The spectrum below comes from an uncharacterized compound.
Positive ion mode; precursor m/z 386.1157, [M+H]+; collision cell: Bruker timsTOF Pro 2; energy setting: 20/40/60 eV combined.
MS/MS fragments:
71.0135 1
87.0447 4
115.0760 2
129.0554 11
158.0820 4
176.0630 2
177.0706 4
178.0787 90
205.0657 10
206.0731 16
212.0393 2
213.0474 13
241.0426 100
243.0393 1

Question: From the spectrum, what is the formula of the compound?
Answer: C21H20ClNO4
Question: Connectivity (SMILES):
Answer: O=C(CC1OCCCO1)NCc1oc2ccc(Cl)cc2c1-c1ccccc1
